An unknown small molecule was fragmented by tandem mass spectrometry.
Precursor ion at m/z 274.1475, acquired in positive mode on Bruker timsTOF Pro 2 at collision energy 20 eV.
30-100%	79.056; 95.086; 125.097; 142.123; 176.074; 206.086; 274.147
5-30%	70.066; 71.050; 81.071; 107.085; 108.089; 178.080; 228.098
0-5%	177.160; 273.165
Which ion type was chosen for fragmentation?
[M+H]+
Precursor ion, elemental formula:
C13H24NO3S+
What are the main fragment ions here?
206.086 C8H16NO3S+, 142.123 C8H16NO+, 125.097 C8H13O+
Any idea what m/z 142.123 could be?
C8H16NO+
Interpret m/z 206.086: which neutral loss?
C5H8
What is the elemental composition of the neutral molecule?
C13H23NO3S
RDB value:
3
Suggested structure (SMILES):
O=S(=O)(CC1CCC1)NC1CCOC2(CCC2)C1
